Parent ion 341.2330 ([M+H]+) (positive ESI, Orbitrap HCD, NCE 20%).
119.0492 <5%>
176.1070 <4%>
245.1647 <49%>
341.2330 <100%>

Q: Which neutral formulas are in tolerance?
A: C12H32N6O3S (+0.2 ppm), C20H28N4O (-1.7 ppm), C19H32O5 (+2.2 ppm), C12H30ClFN8 (-2.6 ppm), C13H25FN10 (+2.8 ppm); 11 CHNOPSFCl formulas within 5 ppm
Q: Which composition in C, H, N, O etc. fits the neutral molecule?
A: C20H28N4O
Q: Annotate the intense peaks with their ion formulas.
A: 245.1647 C15H21N2O+; 176.1070 C11H14NO+; 119.0492 C8H7O+
Q: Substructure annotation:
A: amide; tertiary amine; benzene ring; pyrazole
Q: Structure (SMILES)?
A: Cc1cc(C)n(CCN2CCCN(C(=O)c3ccccc3C)CC2)n1
